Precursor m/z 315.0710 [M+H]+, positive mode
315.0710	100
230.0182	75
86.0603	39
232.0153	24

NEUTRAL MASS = 314.0634
CANDIDATE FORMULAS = C13H14O9 (-0.2 ppm), C14H13ClF2N2O2 (+1.2 ppm), C10H20ClN2O3PS (+5.2 ppm), C16H20Cl2S (-8.1 ppm); 70 CHNOPSFCl formulas within 10 ppm
FORMULA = C14H13ClF2N2O2
FRAGMENTS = 230.0182 C10H7ClF2NO+, 86.0603 C4H8NO+
SMILES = CCNC(=O)COc1cc(C(F)F)nc2ccc(Cl)cc12
NAME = 2-{[6-chloro-2-(difluoromethyl)quinolin-4-yl]oxy}-N-ethylacetamide
INSTRUMENT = Bruker timsTOF Pro 2
COLLISION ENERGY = 20 eV
CCS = 170.0
